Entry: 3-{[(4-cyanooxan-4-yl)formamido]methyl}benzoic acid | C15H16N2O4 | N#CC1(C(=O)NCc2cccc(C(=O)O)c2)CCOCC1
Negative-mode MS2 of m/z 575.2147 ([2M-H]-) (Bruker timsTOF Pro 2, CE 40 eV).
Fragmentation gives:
• 110.0614|11 "C6H8NO-"
• 132.0455|7 "C8H6NO-"
• 176.0355|100 "C9H6NO3-"
• 243.1136|6 "C14H15N2O2-"
• 287.1034|71 "C15H15N2O4-"
